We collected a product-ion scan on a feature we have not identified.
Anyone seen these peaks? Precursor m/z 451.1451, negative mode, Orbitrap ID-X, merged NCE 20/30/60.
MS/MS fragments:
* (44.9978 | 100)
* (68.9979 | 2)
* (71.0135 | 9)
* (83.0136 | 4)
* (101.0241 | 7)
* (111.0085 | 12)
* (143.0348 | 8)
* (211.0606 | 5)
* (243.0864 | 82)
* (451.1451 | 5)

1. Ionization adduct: [M+HCOO]-
2. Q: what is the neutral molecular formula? C17H26O11
3. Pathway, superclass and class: Terpenoids / Monoterpenoids / Iridoids monoterpenoids
4. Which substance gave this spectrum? 6beta-hydroxyloganin
5. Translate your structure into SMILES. COC(=O)C1=COC(OC2OC(CO)C(O)C(O)C2O)C2C(C)C(O)C(O)C12
